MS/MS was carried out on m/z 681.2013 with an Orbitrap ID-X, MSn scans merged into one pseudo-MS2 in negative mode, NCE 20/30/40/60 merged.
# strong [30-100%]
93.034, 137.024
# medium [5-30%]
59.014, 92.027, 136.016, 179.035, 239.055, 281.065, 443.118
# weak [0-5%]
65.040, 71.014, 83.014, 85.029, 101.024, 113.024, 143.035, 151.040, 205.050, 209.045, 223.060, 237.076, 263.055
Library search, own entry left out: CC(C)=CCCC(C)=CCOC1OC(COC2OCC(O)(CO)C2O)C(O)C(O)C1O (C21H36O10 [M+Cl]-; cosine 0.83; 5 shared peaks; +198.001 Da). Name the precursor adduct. [M-H]-. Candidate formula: C31H38O17. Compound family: Phenylpropanoids and polyketides > Cinnamic acids and derivatives > Hydroxycinnamic acids and derivatives. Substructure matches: ester; phenol; alcohol; methoxy; glycoside; benzene ring. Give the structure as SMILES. Oc1ccc(C(=O)OCC2OC(OC3(CO)OC(CO)C(O)C3OC(=O)C=Cc3cc(OC)c(OC)c(OC)c3)C(O)C(O)C2O)cc1. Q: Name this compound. Tenuifoliside A. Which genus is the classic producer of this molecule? Polygala.
